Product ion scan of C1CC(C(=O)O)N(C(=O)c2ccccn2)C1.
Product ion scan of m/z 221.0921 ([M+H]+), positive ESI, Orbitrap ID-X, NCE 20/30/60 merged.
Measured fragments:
High: 96.0441 [C5H6NO+],124.0391 [C6H6NO2+],175.0866 [C10H11N2O+] | Mid: 70.0649 [C4H8N+],78.0336 [C5H4N+],221.0922 [C11H13N2O3+] | Low: 51.0227 [C4H3+],106.0287 [C6H4NO+]
